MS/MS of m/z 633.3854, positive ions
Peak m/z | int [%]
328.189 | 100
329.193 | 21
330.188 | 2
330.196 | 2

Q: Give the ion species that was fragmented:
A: [2M+Na]+
Q: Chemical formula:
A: C18H27NO3
Q: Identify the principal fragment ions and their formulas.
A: 328.189 C18H27NNaO3+
Q: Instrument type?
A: Bruker timsTOF Pro 2
Q: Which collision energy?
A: 60 eV
Q: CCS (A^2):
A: 249.5
